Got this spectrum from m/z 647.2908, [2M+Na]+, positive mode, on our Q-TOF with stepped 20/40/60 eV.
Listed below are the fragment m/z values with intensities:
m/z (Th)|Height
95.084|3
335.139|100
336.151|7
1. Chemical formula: C16H17FN6
2. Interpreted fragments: 335.139 C16H17FN6Na+
3. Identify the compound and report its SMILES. Cc1nnc2ccc(N3CCN(c4ccccc4F)CC3)nn12
